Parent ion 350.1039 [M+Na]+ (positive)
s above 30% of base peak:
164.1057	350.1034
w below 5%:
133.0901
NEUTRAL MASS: 327.1140
CANDIDATE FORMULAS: C15H21NO5S (+1.9 ppm), C14H24Cl2FNO2 (-6.5 ppm), C21H14FN3 (-7.6 ppm); 49 CHNOPSFCl formulas within 10 ppm
FORMULA: C15H21NO5S
FRAGMENTS: 164.1057 C8H15NNaO+
SMILES: COc1cccc(O)c1S(=O)(=O)N1CCCC1C1CCCO1
INSTRUMENT: Bruker timsTOF Pro 2
COLLISION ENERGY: 20 eV
CCS: 174.4
